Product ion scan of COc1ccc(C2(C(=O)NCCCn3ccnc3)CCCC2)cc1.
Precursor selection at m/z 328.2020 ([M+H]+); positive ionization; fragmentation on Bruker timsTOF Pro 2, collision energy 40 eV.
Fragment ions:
(86.0612,4) [C4H8NO+], (121.0656,19) [C8H9O+], (152.1076,5) [C9H14NO+], (175.1124,100) [C12H15O+], (260.1650,26) [C16H22NO2+]
